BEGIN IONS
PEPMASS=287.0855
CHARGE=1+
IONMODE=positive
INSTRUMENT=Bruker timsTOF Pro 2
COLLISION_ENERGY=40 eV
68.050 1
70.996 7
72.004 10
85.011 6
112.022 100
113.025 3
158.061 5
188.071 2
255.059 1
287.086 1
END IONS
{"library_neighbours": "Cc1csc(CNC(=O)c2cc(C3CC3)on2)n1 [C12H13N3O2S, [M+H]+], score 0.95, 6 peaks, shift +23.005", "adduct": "[M+H]+", "neutral_mass": "286.0776", "candidate_formulas": "C15H14N2O2S (+2.2 ppm), C12H12F6O (-3.5 ppm), C12H13ClF2N4 (-5.1 ppm), C10H14F4N2OS (+6.7 ppm); 43 CHNOPSFCl formulas within 10 ppm", "formula": "C15H14N2O2S", "fragments": "158.061 C10H8NO+, 112.022 C5H6NS+", "smiles": "c12ccc(OC)cc1nccc2OCc1nc(C)cs1"}
